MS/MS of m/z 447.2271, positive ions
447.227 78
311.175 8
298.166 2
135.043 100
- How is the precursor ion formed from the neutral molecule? [M+H]+
- Which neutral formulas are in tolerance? C27H30N2O4 (-1.6 ppm), C19H32ClFN6O3 (-2.3 ppm), C20H35N2O7P (+3.7 ppm), C18H37F2N2O4PS (+4.1 ppm); 73 CHNOPSFCl formulas within 5 ppm
- Formula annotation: C27H30N2O4
- Do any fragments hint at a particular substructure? 135.043 = methylenedioxybenzyl or methoxybenzoyl
- SMILES: OC(COc1ccc(-c2ccccc2)cc1)CN1CCN(Cc2ccc3c(c2)OCO3)CC1
- Which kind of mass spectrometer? Orbitrap ID-X
- Energy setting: 20% (normalized)
